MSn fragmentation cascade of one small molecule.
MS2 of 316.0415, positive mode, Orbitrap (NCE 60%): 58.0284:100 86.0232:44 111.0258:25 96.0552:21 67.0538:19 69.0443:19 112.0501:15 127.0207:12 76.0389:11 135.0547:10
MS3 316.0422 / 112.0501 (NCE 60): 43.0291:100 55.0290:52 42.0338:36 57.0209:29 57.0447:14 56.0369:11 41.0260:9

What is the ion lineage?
C11H14N3O4S2+, minus C7H8O3S2 gives C4H6N3O+
{"adduct": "[M+H]+", "formula": "C11H13N3O4S2", "smiles": "Cc1cc(S(=O)(=O)Nc2cnn(CC(=O)O)c2)c(C)s1"}
